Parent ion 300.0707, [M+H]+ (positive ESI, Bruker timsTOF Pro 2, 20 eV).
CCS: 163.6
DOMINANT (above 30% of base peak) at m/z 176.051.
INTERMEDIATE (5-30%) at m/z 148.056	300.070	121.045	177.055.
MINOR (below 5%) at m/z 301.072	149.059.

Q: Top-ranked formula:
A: C13H14FNO4S
Q: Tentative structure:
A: COCCS(=O)(=O)Cc1coc(-c2ccc(F)cc2)n1
Q: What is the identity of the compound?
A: 2-(4-fluorophenyl)-4-[(2-methoxyethanesulfonyl)methyl]-1,3-oxazole
